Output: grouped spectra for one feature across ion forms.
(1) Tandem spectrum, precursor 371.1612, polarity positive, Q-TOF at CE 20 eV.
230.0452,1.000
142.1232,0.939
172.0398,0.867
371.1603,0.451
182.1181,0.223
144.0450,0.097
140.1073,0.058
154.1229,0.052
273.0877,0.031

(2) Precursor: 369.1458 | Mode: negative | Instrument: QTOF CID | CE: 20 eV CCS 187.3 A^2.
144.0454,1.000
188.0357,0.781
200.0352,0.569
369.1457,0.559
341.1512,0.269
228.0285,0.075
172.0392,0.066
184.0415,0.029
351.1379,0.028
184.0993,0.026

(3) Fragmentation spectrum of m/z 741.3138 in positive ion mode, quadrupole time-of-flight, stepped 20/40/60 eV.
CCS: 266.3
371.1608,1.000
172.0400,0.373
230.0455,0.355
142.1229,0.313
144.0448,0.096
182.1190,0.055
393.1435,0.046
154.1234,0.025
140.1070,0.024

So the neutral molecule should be 370.1539 from 371.1612 as [M+H]+, 370.1531 from 369.1458 as [M-H]-, 370.1533 from 741.3138 as [2M+H]+.
From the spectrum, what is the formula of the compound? C20H22N2O5
Dominant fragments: from the [M+H]+ precursor, 230.0452 C12H8NO4+; 182.1181 C10H16NO2+; 172.0398 C10H6NO2+; 144.0450 C9H6NO+; 142.1232 C8H16NO+
Which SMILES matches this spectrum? O=C(OCC(=O)N1CCOC2CCCCC21)c1cc2ccccc2c(=O)[nH]1
